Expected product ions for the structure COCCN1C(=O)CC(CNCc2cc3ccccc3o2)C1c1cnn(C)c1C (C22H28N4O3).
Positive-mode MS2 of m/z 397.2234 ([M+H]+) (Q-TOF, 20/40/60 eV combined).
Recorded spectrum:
peak_mz  Intensity
77.039  3
103.055  3
109.077  5
110.060  5
131.050  100
135.092  18
142.087  19
160.076  3
163.087  4
238.155  50
322.155  2
397.223  3
Collision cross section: 199.2
